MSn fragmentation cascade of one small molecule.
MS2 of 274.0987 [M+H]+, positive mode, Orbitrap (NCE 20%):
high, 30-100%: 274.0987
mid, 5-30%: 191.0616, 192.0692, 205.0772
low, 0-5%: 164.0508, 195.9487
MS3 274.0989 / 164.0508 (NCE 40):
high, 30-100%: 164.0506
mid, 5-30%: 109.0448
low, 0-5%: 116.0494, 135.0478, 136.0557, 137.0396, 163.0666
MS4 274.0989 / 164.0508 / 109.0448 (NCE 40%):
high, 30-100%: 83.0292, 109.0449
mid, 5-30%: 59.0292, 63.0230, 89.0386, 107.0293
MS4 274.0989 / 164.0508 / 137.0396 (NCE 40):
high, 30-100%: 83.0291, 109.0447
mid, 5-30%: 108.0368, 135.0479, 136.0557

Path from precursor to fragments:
C14H13FN3O2+, minus C5H6N2O gives C9H7FNO+, minus C2HNO gives C7H6F+
C14H13FN3O2+, minus C5H6N2O gives C9H7FNO+, minus CHN gives C8H6FO+
FORMULA: C14H12FN3O2
SMILES: Cn1nccc1-c1ccc(F)cc1OCc1ccon1
